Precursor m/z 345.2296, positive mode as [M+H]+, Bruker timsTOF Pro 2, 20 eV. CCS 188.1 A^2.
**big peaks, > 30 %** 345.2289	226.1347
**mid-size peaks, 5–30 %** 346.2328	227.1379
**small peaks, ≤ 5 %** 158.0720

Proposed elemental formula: C19H28N4O2
Anyone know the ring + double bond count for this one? 8
SMILES: COCC(C)(O)CNCc1cn(C2CCCC2)nc1-c1ccccn1
